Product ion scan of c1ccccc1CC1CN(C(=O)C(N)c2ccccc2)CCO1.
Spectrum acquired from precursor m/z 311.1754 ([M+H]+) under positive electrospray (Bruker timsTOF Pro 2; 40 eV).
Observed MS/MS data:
<pre>
    77.0396|3
    79.0551|13
    91.0549|60
    103.0548|3
    105.0706|36
    106.0658|53
    115.0549|3
    117.0688|16
    132.0815|14
    146.0973|3
    174.0921|6
    175.0998|16
    178.1236|8
    181.1021|8
    193.1023|3
    266.1548|100
</pre>
CCS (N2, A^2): 172.1
